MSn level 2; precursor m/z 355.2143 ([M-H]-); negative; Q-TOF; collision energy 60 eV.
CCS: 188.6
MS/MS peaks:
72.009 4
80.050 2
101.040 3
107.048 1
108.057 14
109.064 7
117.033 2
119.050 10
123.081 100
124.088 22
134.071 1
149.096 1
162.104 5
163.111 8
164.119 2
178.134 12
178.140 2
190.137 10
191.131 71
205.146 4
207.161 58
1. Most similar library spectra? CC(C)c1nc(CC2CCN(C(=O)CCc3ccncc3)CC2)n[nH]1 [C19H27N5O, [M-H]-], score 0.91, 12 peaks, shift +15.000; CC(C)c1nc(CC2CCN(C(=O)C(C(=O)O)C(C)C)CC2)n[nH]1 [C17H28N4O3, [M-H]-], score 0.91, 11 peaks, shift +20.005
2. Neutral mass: 356.2212
3. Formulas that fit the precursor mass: C20H28N4O2 (+1.0 ppm), C15H28F4N4O (+4.6 ppm), C20H33FO2S (+8.6 ppm); 34 CHNOPSFCl formulas within 10 ppm
4. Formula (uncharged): C20H28N4O2
5. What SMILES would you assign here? CC(C)c1nc(CC2CCN(C(=O)C(O)Cc3ccccc3)CC2)n[nH]1
